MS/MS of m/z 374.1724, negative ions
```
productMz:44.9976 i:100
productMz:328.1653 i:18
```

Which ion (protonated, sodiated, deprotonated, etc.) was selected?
[M+HCOO]-
What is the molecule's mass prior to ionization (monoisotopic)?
329.1739
Formula:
C18H23N3O3
Can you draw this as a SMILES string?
COc1ccccc1CC(=O)Nc1cnn(CC2CCOCC2)c1
Instrument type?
Orbitrap ID-X
CE:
NCE 15/20/60 merged
